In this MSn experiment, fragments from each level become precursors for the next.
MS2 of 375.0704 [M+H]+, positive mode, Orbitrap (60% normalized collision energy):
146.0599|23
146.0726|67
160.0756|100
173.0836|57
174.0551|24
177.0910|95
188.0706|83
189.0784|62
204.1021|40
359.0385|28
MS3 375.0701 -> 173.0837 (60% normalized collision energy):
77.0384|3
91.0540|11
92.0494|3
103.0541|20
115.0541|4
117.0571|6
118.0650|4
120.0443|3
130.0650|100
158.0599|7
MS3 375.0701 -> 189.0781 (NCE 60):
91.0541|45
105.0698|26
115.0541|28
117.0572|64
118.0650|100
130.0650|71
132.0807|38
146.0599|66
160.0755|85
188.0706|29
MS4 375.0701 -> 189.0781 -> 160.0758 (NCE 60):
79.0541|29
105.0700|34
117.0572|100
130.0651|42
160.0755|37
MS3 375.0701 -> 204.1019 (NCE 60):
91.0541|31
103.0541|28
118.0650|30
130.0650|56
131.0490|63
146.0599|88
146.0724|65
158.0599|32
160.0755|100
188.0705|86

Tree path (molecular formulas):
C18H20BrN2O2+ -(C7H9BrNO)-> C11H11NO+
C18H20BrN2O2+ -(C7H9BrN)-> C11H11NO2+ -(CHO)-> C10H10NO+
C18H20BrN2O2+ -(C6H6BrN)-> C12H14NO2+
1. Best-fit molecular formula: C18H19BrN2O2
2. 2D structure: c1cc(Br)ccc1C1=NNC(C)Cc2cc(OC)c(OC)cc21
